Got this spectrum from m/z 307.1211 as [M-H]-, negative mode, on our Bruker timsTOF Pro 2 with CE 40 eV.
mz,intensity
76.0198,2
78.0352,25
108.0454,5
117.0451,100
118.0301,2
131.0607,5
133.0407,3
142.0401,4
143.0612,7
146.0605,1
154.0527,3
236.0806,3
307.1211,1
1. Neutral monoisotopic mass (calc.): 308.1273
2. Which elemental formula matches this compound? C17H16N4O2
3. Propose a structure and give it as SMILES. Cc1nc(C(=O)NC2CCOC2c2cccnc2)ccc1C#N
